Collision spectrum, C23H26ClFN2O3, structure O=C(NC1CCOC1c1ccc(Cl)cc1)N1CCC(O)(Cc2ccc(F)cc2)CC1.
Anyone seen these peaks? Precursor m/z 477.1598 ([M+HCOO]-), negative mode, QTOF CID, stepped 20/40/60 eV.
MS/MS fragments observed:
Peak m/z	I(rel)
109.0462	0.06
222.0339	0.05
239.0598	0.13
251.0606	0.41
321.1016	0.46
431.1554	1.00
477.1599	0.03
CCS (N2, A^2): 213.3
